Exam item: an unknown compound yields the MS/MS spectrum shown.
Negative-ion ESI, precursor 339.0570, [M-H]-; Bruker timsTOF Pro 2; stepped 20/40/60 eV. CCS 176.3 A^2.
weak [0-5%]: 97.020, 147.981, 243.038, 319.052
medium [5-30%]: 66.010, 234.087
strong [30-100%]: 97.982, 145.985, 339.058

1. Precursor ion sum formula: C11H14F3N4OS2-
2. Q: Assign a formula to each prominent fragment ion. 319.052 C11H13F2N4OS2-; 145.985 C3H4N3S2-; 97.982 C2N3S-
3. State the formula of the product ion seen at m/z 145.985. C3H4N3S2-
4. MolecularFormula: C11H15F3N4OS2
5. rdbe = 5
6. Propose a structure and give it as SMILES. FC(F)(F)CCN(C(=O)Nc1nc(SC)ns1)C1CCC1
